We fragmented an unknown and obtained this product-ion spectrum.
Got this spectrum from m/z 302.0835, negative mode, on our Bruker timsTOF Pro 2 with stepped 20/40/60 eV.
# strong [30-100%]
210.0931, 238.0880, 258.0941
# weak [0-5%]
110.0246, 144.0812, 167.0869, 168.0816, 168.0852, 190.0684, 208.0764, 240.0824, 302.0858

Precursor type [M-H]-; M(neutral) = 302.0835 + 1.0073 = 303.0908 Da.
Mass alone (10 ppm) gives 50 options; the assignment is C16H14FNO4, error +0.3 ppm, RDBE 10.
With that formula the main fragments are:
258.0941 C15H13FNO2-, loss of carbon dioxide (CO2)
240.0824 C15H11FNO-, loss of CH2O3
144.0812 C10H10N-, loss of C6H3FO4
110.0246 C5H4NO2-, loss of C11H9FO2
Fragment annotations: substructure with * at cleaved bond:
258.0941 *c1coc(C(=O)NCC2(c3ccccc3F)CC2)c1
144.0812 *NCC1(c2ccccc2*)CC1
110.0246 *NC(=O)c1cc(*)co1
Conclusion: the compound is O=C(O)c1coc(C(=O)NCC2(c3ccccc3F)CC2)c1, formula C16H14FNO4.
